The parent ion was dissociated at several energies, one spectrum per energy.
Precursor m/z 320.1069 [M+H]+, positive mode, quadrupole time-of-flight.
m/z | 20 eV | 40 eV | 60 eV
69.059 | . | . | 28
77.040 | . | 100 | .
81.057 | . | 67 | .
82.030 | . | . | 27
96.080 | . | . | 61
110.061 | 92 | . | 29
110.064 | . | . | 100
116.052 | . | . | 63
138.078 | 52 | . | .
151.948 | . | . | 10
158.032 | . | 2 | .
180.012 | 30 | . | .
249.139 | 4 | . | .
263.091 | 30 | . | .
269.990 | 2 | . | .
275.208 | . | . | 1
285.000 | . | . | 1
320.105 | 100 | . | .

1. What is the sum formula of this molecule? C15H17N3O3S
2. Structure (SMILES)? N1(S(=O)(=O)c2ccc(C#N)c(C)c2)CCCC2C(=O)NCC21
3. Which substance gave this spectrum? 4-{[(4aR,7aS)-5-oxo-octahydro-1H-pyrrolo[3,4-b]pyridin-1-yl]sulfonyl}-2-methylbenzonitrile
